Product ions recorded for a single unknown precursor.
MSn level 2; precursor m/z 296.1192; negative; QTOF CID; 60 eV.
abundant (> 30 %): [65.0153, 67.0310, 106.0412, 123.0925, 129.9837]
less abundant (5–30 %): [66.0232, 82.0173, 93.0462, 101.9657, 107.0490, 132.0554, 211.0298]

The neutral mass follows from [M-H]- as 296.1192 + 1.0073 = 297.1265 Da.
Only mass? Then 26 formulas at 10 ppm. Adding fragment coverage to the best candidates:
C12H19N5O2S +1.8 ppm, 100%
C17H16FN3O -4.3 ppm, 81%
C14H20ClN3O2 +7.0 ppm, 92%
C13H20N3O3P +7.6 ppm, 92%
C14H17F2N3O2 -8.1 ppm, 81%
The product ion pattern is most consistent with C12H19N5O2S (mass error +1.8 ppm, RDBE 6).
Main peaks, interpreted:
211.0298 C7H7N4O2S-, loss of C5H11N
123.0925 C7H11N2-, loss of C5H7N3O2S
93.0462 C5H5N2-, loss of C7H13N3O2S
67.0310 C3H3N2-, loss of C9H15N3O2S
66.0232 C3H2N2-, loss of C9H16N3O2S
65.0153 C3HN2-, loss of C9H17N3O2S
Proposed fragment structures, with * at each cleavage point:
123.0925 *c1cnn(C(C)(C)C)c1
93.0462 *c1cc(C)nn1C
67.0310 *c1cnn(*)c1
66.0232 *c1cnn(*)c1
Candidate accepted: Cc1cc(NS(=O)(=O)c2cnn(C(C)(C)C)c2)n(C)n1, C12H19N5O2S.
